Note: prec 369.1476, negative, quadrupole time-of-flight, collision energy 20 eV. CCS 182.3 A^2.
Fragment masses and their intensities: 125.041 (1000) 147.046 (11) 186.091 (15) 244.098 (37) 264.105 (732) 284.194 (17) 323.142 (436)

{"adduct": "[M+HCOO]-", "neutral_mass": "324.1485", "formula": "C16H21FN2O4", "fragments": "323.142 C16H20FN2O4-, 264.105 C14H15FNO3-, 125.041 C7H6FO-", "smiles": "O=C(N)CC1(O)CCCN(C(=O)COc2cc(C)ccc2F)C1"}
